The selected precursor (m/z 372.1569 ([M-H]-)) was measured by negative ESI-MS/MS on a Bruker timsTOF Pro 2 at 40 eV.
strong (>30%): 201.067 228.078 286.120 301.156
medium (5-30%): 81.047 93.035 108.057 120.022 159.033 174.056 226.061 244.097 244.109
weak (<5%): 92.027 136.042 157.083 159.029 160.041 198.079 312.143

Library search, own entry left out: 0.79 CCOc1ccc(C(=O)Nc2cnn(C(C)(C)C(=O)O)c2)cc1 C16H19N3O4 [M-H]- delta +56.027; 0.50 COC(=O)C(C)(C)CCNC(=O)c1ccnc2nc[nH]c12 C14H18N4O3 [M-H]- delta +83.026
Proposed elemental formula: C19H23N3O5
Formula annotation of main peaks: 286.120 C15H16N3O3-; 244.109 C13H14N3O2-; 228.078 C12H10N3O2-; 226.061 C12H8N3O2-; 174.056 C10H8NO2-; 159.033 C9H5NO2-; 108.057 C5H6N3-; 93.035 C6H5O-
Report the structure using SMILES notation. CC(C)(C(=O)O)n1cc(NC(=O)c2ccc(OC3CCOCC3)cc2)cn1
